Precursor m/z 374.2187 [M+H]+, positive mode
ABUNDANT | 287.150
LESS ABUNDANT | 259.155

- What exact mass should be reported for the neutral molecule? 373.2114
- Which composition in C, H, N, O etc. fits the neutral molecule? C19H27N5O3
- Main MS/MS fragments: 287.150 C15H19N4O2+; 259.155 C14H19N4O+
- double_bond_equivalents: 9
- In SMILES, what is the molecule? O=C(C1CCCCN1C(=O)c1ccc(N2CCCC2)nn1)N1CCOCC1
- Which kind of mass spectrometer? Orbitrap ID-X
- Collision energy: 15% (normalized)
